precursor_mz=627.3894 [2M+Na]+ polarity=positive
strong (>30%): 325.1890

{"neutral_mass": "302.1994", "formula": "C18H26N2O2", "fragments": "325.1890 C18H26N2NaO2+", "instrument": "Bruker timsTOF Pro 2", "collision_energy": "stepped 20/40/60 eV", "ccs": "257.9"}
